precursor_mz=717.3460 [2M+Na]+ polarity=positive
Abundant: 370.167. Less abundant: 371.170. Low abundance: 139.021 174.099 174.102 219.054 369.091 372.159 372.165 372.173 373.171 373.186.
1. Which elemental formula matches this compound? C17H25N5OS
2. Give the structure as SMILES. CC(C)(C)c1nc(CNC(=O)N2CCCCC2c2cn[nH]c2)cs1
3. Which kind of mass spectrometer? Bruker timsTOF Pro 2
4. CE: 60 eV
5. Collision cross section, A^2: 261.2
